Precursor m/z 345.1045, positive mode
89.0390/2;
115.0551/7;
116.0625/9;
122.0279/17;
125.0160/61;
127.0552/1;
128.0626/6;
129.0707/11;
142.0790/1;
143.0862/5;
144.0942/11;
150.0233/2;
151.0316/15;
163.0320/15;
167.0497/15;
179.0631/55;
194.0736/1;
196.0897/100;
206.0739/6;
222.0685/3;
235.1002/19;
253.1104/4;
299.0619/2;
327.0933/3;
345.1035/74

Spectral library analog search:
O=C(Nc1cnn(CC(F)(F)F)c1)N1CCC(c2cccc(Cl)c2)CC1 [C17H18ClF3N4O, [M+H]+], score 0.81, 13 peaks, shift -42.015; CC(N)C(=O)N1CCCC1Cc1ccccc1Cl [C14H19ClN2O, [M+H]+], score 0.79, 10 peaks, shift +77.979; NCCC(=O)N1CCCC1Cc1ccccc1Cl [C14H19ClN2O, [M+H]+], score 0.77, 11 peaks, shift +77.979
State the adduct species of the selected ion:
[M+H]+
Formula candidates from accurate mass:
C9H16F3N6O3P (-0.4 ppm), C15H21ClN2O3S (+3.1 ppm), C15H15F3N2O4 (-3.4 ppm); 93 CHNOPSFCl formulas within 10 ppm
Suggest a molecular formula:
C15H21ClN2O3S
Which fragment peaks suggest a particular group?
125.0160 = chlorobenzyl
Sum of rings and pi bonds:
6
Predicted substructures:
amide; sulfonamide; benzene ring; piperidine; aryl chloride
Output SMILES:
CCS(=O)(=O)NCC(=O)N1CCCCC1c1cccc(Cl)c1
Which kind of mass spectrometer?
Bruker timsTOF Pro 2
Energy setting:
stepped 20/40/60 eV
CCS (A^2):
179.2
